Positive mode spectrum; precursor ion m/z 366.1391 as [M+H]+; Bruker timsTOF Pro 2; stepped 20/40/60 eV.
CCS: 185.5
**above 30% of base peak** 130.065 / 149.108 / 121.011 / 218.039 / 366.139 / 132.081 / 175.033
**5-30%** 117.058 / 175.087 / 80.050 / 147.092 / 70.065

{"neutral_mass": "365.1310", "precursor_ion": "C19H20N5OS+", "fragments": "218.039 C10H8N3OS+; 149.108 C9H13N2+; 130.065 C9H8N+", "diagnostic_ions": "70.065 = pyrrolinium (proline/pyrrolidine immonium)", "formula": "C19H19N5OS", "rdbe": "13", "groups": "urea, benzene ring, pyridine, pyrrolidine", "smiles": "O=C(NCc1nnc(-c2ccccc2)s1)N1CCCC1c1ccncc1"}
